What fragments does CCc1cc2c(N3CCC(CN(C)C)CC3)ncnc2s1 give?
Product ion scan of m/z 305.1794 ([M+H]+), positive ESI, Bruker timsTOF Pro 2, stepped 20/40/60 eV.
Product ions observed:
m/z|intensité|attribution
305.1798|1.00|C16H25N4S+
260.1219|0.51|C14H18N3S+
192.0595|0.28|C9H10N3S+
164.0403|0.20|C8H8N2S+
126.1280|0.20|C8H16N+
